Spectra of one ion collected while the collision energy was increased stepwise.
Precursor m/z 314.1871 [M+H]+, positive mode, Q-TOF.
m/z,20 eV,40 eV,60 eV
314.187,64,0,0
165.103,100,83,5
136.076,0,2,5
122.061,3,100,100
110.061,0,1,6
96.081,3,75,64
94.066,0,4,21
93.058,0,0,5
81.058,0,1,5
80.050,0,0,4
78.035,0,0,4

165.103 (C9H13N2O+) dominates at low energy and 122.061 (C7H8NO+) at high energy.
Question: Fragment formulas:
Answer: 165.103 C9H13N2O+; 122.061 C7H8NO+; 96.081 C6H10N+; 94.066 C6H8N+
Question: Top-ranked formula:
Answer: C18H23N3O2
Question: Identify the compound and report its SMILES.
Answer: CCc1ccc(NC(=O)CN2CCC(c3ncco3)CC2)cc1
Question: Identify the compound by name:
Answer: N-(4-ethylphenyl)-2-[4-(1,3-oxazol-2-yl)piperidin-1-yl]acetamide
